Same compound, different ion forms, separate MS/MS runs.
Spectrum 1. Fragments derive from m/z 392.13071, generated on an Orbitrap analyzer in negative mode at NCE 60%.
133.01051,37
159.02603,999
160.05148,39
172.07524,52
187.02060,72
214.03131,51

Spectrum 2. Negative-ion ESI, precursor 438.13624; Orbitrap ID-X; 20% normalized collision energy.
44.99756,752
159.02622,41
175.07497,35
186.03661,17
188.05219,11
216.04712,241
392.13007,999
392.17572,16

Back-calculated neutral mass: 393.1380 from 392.13071 as [M-H]-, 393.1380 from 438.13624 as [M+HCOO]-.
1. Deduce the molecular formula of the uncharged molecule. C23H23NO3S
2. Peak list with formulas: from the [M+HCOO]- precursor, 392.13007 C23H22NO3S-; 175.07497 C11H11O2-; 159.02622 C10H7S-
3. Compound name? N-[(1-hydroxy-6-methoxy-1,2,3,4-tetrahydronaphthalen-1-yl)methyl]-4-(thiophen-3-yl)benzamide
4. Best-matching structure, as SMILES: COc1ccc2c(c1)CCCC2(O)CNC(=O)c1ccc(-c2ccsc2)cc1
